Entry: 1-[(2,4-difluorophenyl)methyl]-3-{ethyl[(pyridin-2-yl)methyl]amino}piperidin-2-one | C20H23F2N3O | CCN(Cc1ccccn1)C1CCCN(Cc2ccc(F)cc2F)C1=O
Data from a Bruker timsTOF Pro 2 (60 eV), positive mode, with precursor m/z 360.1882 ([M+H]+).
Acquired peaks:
127.036 / 100; 107.061 / 20; 92.050 / 7; 141.103 / 6; 80.050 / 4; 93.057 / 4; 126.116 / 2; 113.108 / 2; 135.092 / 2; 101.020 / 2; 98.097 / 2
